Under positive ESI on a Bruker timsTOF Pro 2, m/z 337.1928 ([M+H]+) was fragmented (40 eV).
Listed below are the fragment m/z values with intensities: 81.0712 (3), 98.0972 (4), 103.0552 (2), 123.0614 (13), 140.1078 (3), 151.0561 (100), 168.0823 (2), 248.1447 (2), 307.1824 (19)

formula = C18H25FN2O3
smiles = c1c(F)cc2c(c1CCNC1CCC(NC(C)=O)CC1)OCOC2
